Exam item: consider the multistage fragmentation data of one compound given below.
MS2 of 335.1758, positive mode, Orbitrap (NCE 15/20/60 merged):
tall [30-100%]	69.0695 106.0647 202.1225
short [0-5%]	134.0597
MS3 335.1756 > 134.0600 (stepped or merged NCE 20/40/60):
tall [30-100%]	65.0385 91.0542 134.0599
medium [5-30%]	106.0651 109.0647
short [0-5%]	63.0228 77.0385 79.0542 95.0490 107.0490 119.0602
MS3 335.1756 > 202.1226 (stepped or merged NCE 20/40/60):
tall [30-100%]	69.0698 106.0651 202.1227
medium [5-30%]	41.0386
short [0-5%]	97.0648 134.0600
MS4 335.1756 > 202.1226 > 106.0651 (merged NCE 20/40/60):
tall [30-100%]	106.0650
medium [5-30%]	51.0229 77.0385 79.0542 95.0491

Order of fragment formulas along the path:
C21H23N2O2+ -(C13H15NO)-> C8H8NO+
C21H23N2O2+ -(C8H7NO)-> C13H16NO+ -(C6H8O)-> C7H8N+
adduct	[M+H]+
formula	C21H22N2O2
smiles	N#CCc1ccc(OCc2cccc(NC(=O)C3CCCC3)c2)cc1
